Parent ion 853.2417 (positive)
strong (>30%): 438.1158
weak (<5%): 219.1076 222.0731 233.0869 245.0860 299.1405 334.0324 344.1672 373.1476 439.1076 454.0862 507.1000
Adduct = [2M+Na]+
Neutral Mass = 415.1256
Formula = C20H16F3N5O2
Smiles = CC1=C(C(=O)Nc2ccccc2)C(c2cccc(O)c2)n2nc(C(F)(F)F)nc2N1
Instrument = Bruker timsTOF Pro 2
Collision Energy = 20/40/60 eV combined
